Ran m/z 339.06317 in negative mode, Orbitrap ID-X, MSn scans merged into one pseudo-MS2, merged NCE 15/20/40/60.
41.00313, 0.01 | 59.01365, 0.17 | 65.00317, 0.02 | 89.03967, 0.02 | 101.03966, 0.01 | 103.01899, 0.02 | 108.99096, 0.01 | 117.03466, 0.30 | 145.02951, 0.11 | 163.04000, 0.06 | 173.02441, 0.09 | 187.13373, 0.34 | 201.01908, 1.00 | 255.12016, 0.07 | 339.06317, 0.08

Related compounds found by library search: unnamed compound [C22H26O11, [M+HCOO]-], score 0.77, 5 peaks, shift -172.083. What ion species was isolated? [M+Cl]-. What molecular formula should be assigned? C16H16O6. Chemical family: Phenylpropanoids and polyketides > Coumarins and derivatives. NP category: Shikimates and Phenylpropanoids > Coumarins. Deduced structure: CC(C)(O)C(O)COc1c2ccoc2cc2oc(=O)ccc12. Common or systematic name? Oxypeucedanin. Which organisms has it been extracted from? Prangos pabularia, Prangos latiloba, Prangos bucharica, Angelica dahurica and others.
